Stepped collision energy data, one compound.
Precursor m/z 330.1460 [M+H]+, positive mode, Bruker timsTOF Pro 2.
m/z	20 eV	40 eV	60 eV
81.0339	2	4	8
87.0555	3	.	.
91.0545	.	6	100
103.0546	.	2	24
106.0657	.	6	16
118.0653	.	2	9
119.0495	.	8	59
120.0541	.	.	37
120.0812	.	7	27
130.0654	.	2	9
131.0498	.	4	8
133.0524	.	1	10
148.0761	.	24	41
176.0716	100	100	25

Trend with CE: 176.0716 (C10H10NO2+) dominant early, 91.0545 (C7H7+) dominant late.
- Fragmentation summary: 176.0716 C10H10NO2+, 148.0761 C9H10NO+, 120.0812 C8H10N+, 119.0495 C8H7O+, 106.0657 C7H8N+, 103.0546 C8H7+, 91.0545 C7H7+
- Give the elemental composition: C17H19N3O4
- 2D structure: CC(NC(=O)N(C)Cc1ccco1)c1ccc2c(c1)NC(=O)CO2
